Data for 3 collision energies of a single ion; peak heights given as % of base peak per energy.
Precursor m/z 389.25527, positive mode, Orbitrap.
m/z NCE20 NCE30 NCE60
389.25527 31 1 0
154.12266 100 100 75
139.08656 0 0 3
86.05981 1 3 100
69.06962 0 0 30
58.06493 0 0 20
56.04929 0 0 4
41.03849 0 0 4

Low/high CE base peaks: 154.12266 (C9H16NO+) / 86.05981 (C4H8NO+).
Adduct	[M+H]+
Fragments	154.12266 C9H16NO+; 86.05981 C4H8NO+; 69.06962 C5H9+; 58.06493 C3H8N+
Formula	C21H32N4O3
Smiles	CN(C)c1ncccc1OC1CCN(C(=O)C2COCCN2CC2CCC2)C1
